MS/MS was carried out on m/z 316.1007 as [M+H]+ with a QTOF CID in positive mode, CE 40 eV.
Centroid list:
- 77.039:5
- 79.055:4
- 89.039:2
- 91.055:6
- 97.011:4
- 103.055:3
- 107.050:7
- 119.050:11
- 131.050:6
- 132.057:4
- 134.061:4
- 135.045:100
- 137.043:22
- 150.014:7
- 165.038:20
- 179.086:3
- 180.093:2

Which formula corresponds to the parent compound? C17H17NO3S
Deduced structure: OC(=O)c1cccc(CNC(=O)C2CC2c2sccc2C)c1
Name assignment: 3-({[2-(3-methylthiophen-2-yl)cyclopropyl]formamido}methyl)benzoic acid
